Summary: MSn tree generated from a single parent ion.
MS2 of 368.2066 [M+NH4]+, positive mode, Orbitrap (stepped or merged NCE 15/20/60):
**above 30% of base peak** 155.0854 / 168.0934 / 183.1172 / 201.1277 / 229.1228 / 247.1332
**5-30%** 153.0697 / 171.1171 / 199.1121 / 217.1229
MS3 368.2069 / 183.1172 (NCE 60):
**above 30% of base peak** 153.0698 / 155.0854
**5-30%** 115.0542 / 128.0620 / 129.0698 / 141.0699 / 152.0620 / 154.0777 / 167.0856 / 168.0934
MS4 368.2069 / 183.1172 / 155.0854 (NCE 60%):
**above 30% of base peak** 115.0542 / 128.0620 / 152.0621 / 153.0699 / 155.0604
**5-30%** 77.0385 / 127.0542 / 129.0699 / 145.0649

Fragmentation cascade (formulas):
C19H30NO6+, minus C5H15NO6 gives C14H15+, minus C2H4 gives C12H11+
Determine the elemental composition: C19H26O6. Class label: Lipids and lipid-like molecules > Prenol lipids > Terpene lactones. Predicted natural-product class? Terpenoids > Sesquiterpenoids > Germacrane sesquiterpenoids. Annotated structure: C=C(C)C(=O)OC1CC(CO)CCCC(CO)=CC2OC(=O)C(=C)C21. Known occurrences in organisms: Sigesbeckia orientalis, Parkinsonia aculeata.
